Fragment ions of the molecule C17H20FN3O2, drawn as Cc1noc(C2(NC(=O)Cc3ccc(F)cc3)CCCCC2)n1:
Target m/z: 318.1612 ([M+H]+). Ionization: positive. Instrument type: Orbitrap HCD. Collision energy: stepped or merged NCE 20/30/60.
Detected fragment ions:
56.0492 = 2
79.0538 = 2
81.0695 = 23
98.0961 = 100
109.0445 = 59
154.0659 = 8
165.1021 = 42
182.1287 = 15
234.1288 = 19
318.1612 = 18
